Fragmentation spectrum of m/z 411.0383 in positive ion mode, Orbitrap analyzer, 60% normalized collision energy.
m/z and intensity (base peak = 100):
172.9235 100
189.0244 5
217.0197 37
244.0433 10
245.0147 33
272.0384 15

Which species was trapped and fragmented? [M+H]+. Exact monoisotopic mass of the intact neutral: 410.0300. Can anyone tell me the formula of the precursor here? C17H20BrN2O3S+. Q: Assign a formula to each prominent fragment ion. 272.0384 C14H10NO3S+; 245.0147 C12H7NO3S+; 217.0197 C11H7NO2S+; 189.0244 C10H7NOS+; 172.9235 C5H2BrO2+. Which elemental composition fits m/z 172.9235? C5H2BrO2+. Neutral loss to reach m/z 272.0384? C3H10BrN. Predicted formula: C17H19BrN2O3S. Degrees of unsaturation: 9. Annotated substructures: amide, furan, thiophene, aryl bromide. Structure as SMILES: C1Cc2c(sc(NC(=O)c3ccc(Br)o3)c2C(N)=O)CC1CCC.
